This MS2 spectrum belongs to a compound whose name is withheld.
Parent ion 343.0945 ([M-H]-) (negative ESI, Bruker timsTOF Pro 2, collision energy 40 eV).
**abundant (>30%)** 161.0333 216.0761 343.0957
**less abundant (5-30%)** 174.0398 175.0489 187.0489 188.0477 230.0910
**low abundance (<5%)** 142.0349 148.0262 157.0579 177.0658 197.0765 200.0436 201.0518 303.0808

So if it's [M-H]-, the molecule itself is 343.0945 + 1.0073 = 344.1018 Da.
Mass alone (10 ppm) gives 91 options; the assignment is C15H16ClF3N4, error +0.6 ppm, RDBE 8.
So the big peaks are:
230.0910 C10H11F3N3-, loss of C5H4ClN
216.0761 C9H9F3N3-, loss of C6H6ClN
187.0489 C8H6F3N2-, loss of C7H9ClN2
175.0489 C7H6F3N2-, loss of C8H9ClN2
174.0398 C7H5F3N2-, loss of C8H10ClN2
161.0333 C6H4F3N2-, loss of C9H11ClN2
Confirmed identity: 3-chloro-5-({4-[5-(trifluoromethyl)-1H-imidazol-2-yl]piperidin-1-yl}methyl)pyridine, C15H16ClF3N4, FC(F)(F)c1cnc(C2CCN(Cc3cncc(Cl)c3)CC2)[nH]1
